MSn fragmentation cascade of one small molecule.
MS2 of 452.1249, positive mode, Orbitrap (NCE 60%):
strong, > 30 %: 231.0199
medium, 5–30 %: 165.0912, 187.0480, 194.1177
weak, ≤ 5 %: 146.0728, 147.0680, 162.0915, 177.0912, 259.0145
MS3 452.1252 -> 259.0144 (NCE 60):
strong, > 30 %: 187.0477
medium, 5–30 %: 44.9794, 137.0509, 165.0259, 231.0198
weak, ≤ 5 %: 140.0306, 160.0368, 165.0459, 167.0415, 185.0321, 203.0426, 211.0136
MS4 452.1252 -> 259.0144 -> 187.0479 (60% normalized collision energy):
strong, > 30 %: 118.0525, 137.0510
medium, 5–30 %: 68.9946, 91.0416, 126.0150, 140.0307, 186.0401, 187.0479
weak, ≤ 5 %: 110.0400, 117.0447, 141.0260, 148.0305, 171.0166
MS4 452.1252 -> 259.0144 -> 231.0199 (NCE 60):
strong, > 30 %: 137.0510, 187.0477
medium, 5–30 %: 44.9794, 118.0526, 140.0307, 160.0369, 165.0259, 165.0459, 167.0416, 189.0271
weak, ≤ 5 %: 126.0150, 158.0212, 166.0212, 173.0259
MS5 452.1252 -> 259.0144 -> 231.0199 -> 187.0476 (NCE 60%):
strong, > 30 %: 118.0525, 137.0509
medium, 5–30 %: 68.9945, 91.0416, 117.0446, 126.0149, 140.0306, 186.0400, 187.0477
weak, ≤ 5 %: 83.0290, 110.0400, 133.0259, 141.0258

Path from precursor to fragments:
C21H21F3N3O3S+ -(C11H15NO2)-> C10H6F3N2OS+ -(C2OS)-> C8H6F3N2+
C21H21F3N3O3S+ -(C11H15NO2)-> C10H6F3N2OS+ -(CO)-> C9H6F3N2S+ -(CS)-> C8H6F3N2+
Which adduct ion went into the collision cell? [M+H]+
Identify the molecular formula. C21H20F3N3O3S
Identify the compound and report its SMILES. COc1cc2c(cc1OC)CN(C(=O)CSc1nc(C)cc(C(F)(F)F)c1C#N)CC2
